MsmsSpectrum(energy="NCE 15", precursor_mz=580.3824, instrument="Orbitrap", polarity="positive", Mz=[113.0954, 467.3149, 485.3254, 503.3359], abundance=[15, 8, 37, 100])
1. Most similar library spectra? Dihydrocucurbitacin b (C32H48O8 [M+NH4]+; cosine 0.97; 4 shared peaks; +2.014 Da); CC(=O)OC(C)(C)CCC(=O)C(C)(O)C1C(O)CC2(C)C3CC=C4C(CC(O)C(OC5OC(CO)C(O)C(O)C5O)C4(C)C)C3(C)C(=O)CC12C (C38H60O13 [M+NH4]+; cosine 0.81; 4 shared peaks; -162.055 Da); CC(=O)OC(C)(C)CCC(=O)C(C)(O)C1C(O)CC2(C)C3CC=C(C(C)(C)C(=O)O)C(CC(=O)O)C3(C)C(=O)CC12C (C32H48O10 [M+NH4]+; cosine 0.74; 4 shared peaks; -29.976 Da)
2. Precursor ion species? [M+NH4]+
3. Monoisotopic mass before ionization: 562.3506
4. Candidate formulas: C30H56Cl2N2OS (-0.8 ppm), C26H43FN10O3 (-3.2 ppm), C27H55N4O2PS2 (-3.3 ppm), C20H49F2N10O2PS (+3.4 ppm), C32H50O8 (-3.5 ppm); 95 CHNOPSFCl formulas within 5 ppm
5. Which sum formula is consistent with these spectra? C32H50O8
6. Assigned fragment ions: 503.3359 C30H47O6+, 485.3254 C30H45O5+, 113.0954 C7H13O+
7. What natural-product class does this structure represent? Terpenoids / Triterpenoids
8. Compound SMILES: O=C(CCC(C)(C)OC(C)=O)C(C)(O)C1C(O)CC2(C)C3CC=C4C(CC(O)C(O)C4(C)C)C3(C)C(=O)CC12C
9. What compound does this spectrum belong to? Cucurbitacin IIa
